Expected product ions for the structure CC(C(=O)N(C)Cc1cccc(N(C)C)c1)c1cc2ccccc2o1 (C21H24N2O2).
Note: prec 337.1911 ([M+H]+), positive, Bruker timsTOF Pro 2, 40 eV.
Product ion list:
strong (>30%): 134.0971
medium (5-30%): 91.0550 93.0706 119.0734 120.0813 145.0653
weak (<5%): 94.0671 118.0660
CCS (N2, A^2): 174.1
